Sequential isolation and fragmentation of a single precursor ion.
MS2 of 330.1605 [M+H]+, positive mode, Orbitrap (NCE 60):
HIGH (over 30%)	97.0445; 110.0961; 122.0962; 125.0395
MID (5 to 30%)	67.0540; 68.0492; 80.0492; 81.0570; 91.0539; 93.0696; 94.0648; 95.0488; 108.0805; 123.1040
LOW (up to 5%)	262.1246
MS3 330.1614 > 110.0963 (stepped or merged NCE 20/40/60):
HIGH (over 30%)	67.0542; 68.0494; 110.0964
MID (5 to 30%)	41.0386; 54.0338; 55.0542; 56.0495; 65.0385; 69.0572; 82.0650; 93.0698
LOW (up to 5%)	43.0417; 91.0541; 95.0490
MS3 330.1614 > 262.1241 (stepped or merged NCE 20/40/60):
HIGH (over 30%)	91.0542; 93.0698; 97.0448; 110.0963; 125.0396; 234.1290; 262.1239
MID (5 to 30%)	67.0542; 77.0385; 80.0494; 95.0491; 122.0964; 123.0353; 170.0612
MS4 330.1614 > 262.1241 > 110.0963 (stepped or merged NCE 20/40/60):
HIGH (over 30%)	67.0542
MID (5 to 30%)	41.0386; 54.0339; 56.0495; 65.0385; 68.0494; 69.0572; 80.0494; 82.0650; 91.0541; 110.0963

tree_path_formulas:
C18H21FN3O2+ -(C11H9FN2O2)-> C7H12N+
C18H21FN3O2+ -(C3H4N2)-> C15H17FNO2+ -(C8H5FO2)-> C7H12N+
formula	C18H20FN3O2
smiles	O=C(COc1ccccc1F)N1C2CCC1CC(n1cccn1)C2
